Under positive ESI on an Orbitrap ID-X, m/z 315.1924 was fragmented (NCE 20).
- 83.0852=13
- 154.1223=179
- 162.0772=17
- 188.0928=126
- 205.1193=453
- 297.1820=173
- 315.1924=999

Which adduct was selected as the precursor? [M+H]+
What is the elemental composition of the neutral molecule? C16H22N6O
Write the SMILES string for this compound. O=C(NCCNc1ccc(-n2cccn2)nn1)C1CCCCC1
